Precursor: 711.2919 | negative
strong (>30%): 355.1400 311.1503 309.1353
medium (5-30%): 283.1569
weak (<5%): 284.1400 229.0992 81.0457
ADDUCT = [2M-H]-
NEUTRAL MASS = 356.1485
FORMULA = C18H20N4O4
PRECURSOR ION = C36H39N8O8-
FRAGMENTS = 309.1353 C17H17N4O2-; 284.1400 C16H18N3O2-; 283.1569 C16H19N4O-; 229.0992 C13H13N2O2-; 81.0457 C4H5N2-
SMILES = Cn1cncc1C(=O)Nc1cccc(C(=O)N2CCCCC2C(=O)O)c1
INSTRUMENT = Bruker timsTOF Pro 2
COLLISION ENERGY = 60 eV
CCS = 246.1
